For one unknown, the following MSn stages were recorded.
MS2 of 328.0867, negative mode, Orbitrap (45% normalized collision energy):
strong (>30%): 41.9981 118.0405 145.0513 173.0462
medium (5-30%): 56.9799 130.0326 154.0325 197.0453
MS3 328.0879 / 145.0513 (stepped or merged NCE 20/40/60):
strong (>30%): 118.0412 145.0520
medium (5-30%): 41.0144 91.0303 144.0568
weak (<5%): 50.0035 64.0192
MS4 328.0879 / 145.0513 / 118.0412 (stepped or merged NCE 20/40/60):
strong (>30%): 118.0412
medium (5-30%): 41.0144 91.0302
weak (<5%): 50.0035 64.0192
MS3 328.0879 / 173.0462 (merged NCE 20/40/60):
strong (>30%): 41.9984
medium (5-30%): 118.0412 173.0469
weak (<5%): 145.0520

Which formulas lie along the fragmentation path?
C15H14N5O2S-, minus C8H9NO2S gives C7H5N4-, minus CHN gives C6H4N3-
C15H14N5O2S-, minus C7H9NOS gives C8H5N4O-
1. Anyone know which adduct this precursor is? [M-H]-
2. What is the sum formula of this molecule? C15H15N5O2S
3. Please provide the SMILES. O=C(NCc1nc2ncccc2[nH]1)c1csc(C2CCCO2)n1
